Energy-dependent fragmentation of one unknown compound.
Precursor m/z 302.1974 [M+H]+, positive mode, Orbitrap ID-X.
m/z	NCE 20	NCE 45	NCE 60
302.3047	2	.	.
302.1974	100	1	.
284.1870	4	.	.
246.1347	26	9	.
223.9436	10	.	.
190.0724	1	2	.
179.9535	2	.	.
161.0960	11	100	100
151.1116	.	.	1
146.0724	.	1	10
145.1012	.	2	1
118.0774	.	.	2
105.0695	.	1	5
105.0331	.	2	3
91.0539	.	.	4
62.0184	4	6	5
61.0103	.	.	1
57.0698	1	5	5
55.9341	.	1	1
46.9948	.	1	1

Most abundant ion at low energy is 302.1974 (C16H24N5O+); at high energy it is 161.0960 (C11H13O+).
FORMULA: C16H23N5O
SMILES: c1cc(C(=O)Nc2nnn(CCCC)n2)ccc1C(C)(C)C
